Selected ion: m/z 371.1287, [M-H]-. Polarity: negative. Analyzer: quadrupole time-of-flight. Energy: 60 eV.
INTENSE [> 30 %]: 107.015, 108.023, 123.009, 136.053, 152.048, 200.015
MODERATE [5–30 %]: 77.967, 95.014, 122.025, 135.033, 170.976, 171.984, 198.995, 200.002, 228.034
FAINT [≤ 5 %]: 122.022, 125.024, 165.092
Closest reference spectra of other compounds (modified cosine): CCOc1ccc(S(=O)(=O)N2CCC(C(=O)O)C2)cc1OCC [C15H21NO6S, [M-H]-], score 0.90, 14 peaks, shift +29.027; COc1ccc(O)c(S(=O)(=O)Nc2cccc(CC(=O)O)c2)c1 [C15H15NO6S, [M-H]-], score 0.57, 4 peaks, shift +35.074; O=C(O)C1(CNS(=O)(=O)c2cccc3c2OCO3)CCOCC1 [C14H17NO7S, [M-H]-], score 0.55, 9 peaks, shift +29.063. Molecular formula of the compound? C16H24N2O6S. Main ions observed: 228.034 C9H10NO4S-; 165.092 C10H13O2-; 136.053 C8H8O2-; 95.014 C5H3O2-; 77.967 NO2S-. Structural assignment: CCOc1ccc(S(=O)(=O)N2CCN(CC(=O)O)CC2)cc1OCC. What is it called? 2-[4-(3,4-diethoxybenzenesulfonyl)piperazin-1-yl]acetic acid.
